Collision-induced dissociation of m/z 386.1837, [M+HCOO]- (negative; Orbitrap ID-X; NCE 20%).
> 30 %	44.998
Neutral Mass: 341.1852
Formula: C18H23N5O2
Name: 1-BENZYL-3-[1-(3-ETHOXYPYRAZIN-2-YL)PYRROLIDIN-3-YL]UREA
Smiles: CCOc1nccnc1N1CCC(NC(=O)NCc2ccccc2)C1
